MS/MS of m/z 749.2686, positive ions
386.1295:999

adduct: [2M+Na]+
formula: C18H19F2N3O3
instrument: Bruker timsTOF Pro 2
collision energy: 20 eV
ccs: 269.1
